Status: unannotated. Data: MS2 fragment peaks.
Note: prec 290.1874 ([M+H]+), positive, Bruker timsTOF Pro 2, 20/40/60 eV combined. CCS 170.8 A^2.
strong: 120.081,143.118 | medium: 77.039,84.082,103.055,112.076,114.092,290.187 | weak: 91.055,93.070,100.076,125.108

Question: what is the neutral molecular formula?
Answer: C16H23N3O2
Question: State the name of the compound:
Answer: 1-(2-amino-3-phenylpropanoyl)-N-methylpiperidine-3-carboxamide
Question: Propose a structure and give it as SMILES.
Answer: CNC(=O)C1CCCN(C(=O)C(N)Cc2ccccc2)C1
